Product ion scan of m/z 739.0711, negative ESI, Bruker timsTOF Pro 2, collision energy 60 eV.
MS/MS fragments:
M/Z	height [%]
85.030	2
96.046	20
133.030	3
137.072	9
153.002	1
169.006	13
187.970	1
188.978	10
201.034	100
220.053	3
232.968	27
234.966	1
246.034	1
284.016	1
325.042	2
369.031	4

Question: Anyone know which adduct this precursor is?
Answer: [2M-H]-
Question: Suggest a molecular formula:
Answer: C15H15ClN2O5S
Question: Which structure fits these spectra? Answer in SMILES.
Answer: Cc1noc(C2CC2)c1NS(=O)(=O)c1cc(Cl)cc(C(=O)O)c1C
